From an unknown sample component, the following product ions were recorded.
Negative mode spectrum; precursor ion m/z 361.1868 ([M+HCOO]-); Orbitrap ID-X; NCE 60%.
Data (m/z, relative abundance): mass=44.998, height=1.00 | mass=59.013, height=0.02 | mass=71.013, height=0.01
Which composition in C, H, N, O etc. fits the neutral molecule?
C16H28O6
Structure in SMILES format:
C=CC(C)(CCC=C(C)C)OC1OC(CO)C(O)C(O)C1O
Identified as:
linalool glucoside
